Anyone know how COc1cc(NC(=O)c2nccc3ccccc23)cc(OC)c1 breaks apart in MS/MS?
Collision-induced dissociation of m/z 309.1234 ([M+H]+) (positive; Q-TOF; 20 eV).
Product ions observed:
mass | Int. | Ion
:--- | :--- | :---
128.0499 | 1.00 | C9H6N+
309.1240 | 0.73 | C18H17N2O3+
156.0448 | 0.50 | C10H6NO+
291.1135 | 0.43 | C18H15N2O2+
Collision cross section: 173.8
